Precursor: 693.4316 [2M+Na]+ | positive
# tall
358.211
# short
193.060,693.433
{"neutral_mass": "335.2209", "formula": "C18H29N3O3", "precursor_ion": "C36H58N6NaO6+", "rdbe": "6", "smiles": "COCCn1ccc(C(=O)N2CCCC2C2CCCCC2(C)O)n1", "name": "2-{1-[1-(2-methoxyethyl)-1H-pyrazole-3-carbonyl]pyrrolidin-2-yl}-1-methylcyclohexan-1-ol", "instrument": "Bruker timsTOF Pro 2", "collision_energy": "20/40/60 eV combined", "ccs": "252.9"}
